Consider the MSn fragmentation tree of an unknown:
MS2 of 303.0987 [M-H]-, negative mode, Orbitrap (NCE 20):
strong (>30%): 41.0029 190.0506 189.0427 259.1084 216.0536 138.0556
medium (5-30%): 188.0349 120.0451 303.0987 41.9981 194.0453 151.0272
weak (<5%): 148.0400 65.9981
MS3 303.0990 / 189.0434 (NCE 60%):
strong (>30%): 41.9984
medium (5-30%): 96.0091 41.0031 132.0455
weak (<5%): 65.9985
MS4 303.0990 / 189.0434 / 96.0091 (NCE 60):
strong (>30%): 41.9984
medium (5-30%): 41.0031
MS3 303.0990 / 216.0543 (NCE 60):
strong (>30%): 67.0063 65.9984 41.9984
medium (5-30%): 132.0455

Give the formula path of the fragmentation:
C15H15N2O5-, minus C5H8NO2 gives C10H7NO3-, minus C6H5O gives C4H2NO2-
C15H15N2O5-, minus C4H7O2 gives C11H8N2O3-
Which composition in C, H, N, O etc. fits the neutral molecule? C15H16N2O5
Connectivity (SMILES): CC(C)c1cc(C(=O)N2CCc3occc3C2C(=O)O)on1
